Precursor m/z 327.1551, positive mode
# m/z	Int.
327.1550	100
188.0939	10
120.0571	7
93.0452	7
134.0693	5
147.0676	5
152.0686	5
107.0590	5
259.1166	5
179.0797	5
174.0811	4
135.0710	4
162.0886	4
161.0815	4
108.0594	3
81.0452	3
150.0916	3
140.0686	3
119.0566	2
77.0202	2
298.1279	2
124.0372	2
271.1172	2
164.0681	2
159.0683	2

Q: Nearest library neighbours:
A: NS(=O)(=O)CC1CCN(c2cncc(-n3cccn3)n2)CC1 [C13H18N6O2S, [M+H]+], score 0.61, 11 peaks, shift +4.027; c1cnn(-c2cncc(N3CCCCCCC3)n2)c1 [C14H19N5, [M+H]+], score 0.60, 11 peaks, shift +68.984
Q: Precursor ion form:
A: [M+H]+
Q: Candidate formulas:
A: C14H17F3N6 (+3.5 ppm), C11H18N8O4 (+8.3 ppm), C17H24FO3P (+9.5 ppm), C15H23ClN4O2 (-9.6 ppm); 45 CHNOPSFCl formulas within 10 ppm
Q: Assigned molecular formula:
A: C14H17F3N6
Q: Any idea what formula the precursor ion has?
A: C14H18F3N6+
Q: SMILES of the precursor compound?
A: CC(N1CCN(c2cncc(-n3cccn3)n2)CC1)C(F)(F)F
Q: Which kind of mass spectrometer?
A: Bruker timsTOF Pro 2
Q: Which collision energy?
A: stepped 20/40/60 eV
Q: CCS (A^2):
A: 176.2
